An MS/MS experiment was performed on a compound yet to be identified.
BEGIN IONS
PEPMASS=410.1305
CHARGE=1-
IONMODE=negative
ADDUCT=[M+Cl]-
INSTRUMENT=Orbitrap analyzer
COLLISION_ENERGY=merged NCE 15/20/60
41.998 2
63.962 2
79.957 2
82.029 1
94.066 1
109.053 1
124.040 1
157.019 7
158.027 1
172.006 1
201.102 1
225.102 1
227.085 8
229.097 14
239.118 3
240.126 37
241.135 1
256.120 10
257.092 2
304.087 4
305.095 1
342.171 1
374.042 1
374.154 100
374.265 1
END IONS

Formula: C19H25N3O3S
Name: N-(2,3-DIMETHYLPHENYL)-3,5-DIMETHYL-4-(PYRROLIDINE-1-SULFONYL)-1H-PYRROLE-2-CARBOXAMIDE
Smiles: Cc1cccc(NC(=O)c2[nH]c(C)c(S(=O)(=O)N3CCCC3)c2C)c1C
